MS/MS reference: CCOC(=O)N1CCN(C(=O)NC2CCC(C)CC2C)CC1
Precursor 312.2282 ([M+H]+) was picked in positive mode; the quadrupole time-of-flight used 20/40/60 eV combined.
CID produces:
69.070: 2, 70.065: 4, 71.060: 3, 85.076: 5, 87.092: 22, 88.040: 5, 113.071: 39, 159.114: 100, 185.092: 8, 202.119: 3, 312.228: 2
